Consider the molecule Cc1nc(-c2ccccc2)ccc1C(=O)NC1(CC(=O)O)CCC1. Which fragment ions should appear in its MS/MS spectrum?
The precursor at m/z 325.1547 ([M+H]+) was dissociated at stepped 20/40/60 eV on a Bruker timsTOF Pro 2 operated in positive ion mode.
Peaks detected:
strong (>30%): 168.082 [C12H10N+] 196.077 [C13H10NO+] 325.156 [C19H21N2O3+]
medium (5-30%): 141.071 167.074 [C12H9N+] 213.103 [C13H13N2O+]
weak (<5%): 115.055 253.134 [C16H17N2O+]
